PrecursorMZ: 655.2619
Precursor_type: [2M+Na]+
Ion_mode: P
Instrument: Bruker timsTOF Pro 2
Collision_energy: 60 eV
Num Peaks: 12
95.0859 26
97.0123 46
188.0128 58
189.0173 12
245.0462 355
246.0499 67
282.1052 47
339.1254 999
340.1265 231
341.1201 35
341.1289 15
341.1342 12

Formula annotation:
C16H20N4OS
Fragmentation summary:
339.1254 C16H20N4NaOS+
Suggested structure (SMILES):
CN(C(=O)c1cn(Cc2cccs2)nn1)C(C1CC1)C1CC1
